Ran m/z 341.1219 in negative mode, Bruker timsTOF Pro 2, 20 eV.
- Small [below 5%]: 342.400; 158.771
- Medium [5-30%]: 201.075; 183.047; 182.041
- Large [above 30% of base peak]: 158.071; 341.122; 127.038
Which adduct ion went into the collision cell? [M-H]-. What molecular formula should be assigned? C18H16F2N4O. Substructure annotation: amide; benzene ring; aryl fluoride. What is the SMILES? O=C(Cn1cnc(-c2ccccc2)n1)NCCc1cc(F)cc(F)c1. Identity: N-[2-(3,5-difluorophenyl)ethyl]-2-(3-phenyl-1H-1,2,4-triazol-1-yl)acetamide.
